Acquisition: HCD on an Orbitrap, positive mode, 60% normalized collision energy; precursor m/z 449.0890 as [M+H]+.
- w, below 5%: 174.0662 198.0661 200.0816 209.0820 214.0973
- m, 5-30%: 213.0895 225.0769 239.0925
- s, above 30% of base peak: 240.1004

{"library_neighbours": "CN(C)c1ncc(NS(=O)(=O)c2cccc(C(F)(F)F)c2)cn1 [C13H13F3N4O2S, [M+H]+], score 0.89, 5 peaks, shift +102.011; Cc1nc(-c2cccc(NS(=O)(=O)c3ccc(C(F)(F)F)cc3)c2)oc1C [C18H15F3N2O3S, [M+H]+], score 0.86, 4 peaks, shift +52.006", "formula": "C20H15F3N4O3S", "fragments": "239.0925 C13H11N4O+, 225.0769 C12H9N4O+", "smiles": "COc1ccc2nc(-c3ccc(NS(=O)(=O)c4cccc(C(F)(F)F)c4)cc3)cn2n1"}
